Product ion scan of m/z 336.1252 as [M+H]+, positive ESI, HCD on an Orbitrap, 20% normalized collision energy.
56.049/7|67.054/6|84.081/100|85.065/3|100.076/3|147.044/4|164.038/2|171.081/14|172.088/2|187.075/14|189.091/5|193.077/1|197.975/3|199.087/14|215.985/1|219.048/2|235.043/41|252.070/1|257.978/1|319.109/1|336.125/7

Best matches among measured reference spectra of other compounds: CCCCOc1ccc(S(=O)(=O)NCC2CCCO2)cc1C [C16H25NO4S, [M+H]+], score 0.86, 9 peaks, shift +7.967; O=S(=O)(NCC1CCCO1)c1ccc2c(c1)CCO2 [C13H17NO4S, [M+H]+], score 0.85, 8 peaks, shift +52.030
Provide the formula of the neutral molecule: C17H21NO4S
Anyone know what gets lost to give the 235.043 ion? C5H11NO
What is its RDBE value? 8
Which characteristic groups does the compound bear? sulfonamide; benzene ring
Top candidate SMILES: CCOc1ccc2cc(S(=O)(=O)NCC3CCCO3)ccc2c1
